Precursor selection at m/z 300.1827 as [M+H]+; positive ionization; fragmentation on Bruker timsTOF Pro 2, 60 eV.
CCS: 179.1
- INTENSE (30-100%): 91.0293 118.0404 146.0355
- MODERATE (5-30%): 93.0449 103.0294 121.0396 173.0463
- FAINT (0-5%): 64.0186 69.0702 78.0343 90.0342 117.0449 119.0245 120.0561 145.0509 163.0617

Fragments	173.0463 C8H5N4O+, 121.0396 C6H5N2O+, 103.0294 C6H3N2+, 93.0449 C5H5N2+, 91.0293 C5H3N2+
Formula	C16H21N5O
Rdbe	9
Groups	amide, pyridine, long alkyl chain
Name	N-cyclooctyl-2-(1H-1,2,4-triazol-1-yl)pyridine-3-carboxamide
Smiles	O=C(NC1CCCCCCC1)c1cccnc1-n1cncn1
